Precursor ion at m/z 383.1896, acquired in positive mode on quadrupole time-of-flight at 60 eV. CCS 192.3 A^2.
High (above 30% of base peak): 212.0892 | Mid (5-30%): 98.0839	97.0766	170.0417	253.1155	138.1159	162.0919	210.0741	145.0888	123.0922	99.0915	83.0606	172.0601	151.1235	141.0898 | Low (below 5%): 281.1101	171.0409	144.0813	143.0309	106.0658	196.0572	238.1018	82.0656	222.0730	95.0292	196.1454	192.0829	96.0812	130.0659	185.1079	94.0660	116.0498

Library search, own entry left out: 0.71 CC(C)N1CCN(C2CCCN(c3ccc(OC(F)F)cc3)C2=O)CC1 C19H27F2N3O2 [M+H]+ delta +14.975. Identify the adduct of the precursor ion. [M+H]+. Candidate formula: C18H24F2N4O3. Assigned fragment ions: 212.0892 C11H12F2NO+; 98.0839 C5H10N2+; 97.0766 C5H9N2+. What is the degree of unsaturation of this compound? 8. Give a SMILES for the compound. NC(=O)CN1CCN(C2CCCN(c3ccc(OC(F)F)cc3)C2=O)CC1. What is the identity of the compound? 2-(4-{1-[4-(difluoromethoxy)phenyl]-2-oxopiperidin-3-yl}piperazin-1-yl)acetamide.
